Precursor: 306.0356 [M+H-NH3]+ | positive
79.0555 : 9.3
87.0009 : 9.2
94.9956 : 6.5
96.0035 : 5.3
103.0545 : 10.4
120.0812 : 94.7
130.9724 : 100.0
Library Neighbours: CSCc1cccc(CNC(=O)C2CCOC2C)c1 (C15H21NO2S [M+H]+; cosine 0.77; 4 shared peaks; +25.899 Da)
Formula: C15H15ClN2O2S
Fragments: 130.9724 C5H4ClS+; 120.0812 C8H10N+; 103.0545 C8H7+; 94.9956 C5H3S+; 79.0555 C6H7+
Groups: amide, benzene ring, thiophene, aryl chloride
Smiles: CC(NC(=O)Cc1ccc(Cl)s1)(C(N)=O)c1ccccc1
Instrument: Bruker timsTOF Pro 2
Collision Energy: 60 eV
Ccs: 167.7
